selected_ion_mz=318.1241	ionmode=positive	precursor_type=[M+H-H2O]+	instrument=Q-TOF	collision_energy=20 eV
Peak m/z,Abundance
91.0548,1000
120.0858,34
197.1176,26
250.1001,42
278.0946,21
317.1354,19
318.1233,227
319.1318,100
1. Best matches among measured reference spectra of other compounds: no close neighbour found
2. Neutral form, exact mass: 335.1270
3. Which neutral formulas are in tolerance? C11H19ClFN7O2 (+0.3 ppm), C19H17N3O3 (+1.2 ppm), C9H15F2N9O3 (+2.4 ppm), C11H21N5O5S (+3.1 ppm), C10H20F3N3O6 (-9.0 ppm); 60 CHNOPSFCl formulas within 10 ppm
4. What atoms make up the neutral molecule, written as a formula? C19H17N3O3
5. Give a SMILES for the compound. c1(C(=O)NCc2ccccc2)ccccc1NC(=O)c1cc(C)no1
